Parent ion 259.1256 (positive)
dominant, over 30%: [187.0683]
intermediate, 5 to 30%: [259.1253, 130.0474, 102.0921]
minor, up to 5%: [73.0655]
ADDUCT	[M+H]+
FORMULA	C12H16F2N2O2
FRAGMENTS	187.0683 C8H9F2N2O+; 130.0474 C6H6F2N+; 102.0921 C5H12NO+; 73.0655 C4H9O+
RDBE	5
SMILES	CC(C)(CO)NCC(=O)Nc1ccc(F)cc1F
NAME	N-(2,4-difluorophenyl)-2-[(1-hydroxy-2-methylpropan-2-yl)amino]acetamide
INSTRUMENT	Bruker timsTOF Pro 2
COLLISION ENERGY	20 eV
CCS	158.4
